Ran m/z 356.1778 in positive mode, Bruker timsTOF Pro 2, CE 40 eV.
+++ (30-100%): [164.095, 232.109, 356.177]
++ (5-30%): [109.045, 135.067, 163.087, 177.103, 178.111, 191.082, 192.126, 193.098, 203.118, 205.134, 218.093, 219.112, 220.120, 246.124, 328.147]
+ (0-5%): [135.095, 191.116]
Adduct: [M+H]+
Formulas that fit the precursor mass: C20H22FN3O2 (+2.6 ppm), C15H31ClNO4P (+7.3 ppm), C13H27FN3O5P (+9.3 ppm); 46 CHNOPSFCl formulas within 10 ppm
Which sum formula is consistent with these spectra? C20H22FN3O2
Annotate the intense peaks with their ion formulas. 232.109 C12H14N3O2+; 193.098 C10H13N2O2+; 164.095 C9H12N2O+; 135.067 C8H9NO+; 109.045 C7H6F+
Assigned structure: O=C(c1cncc(N2CCOCC2)c1)N(Cc1ccccc1F)C1CC1
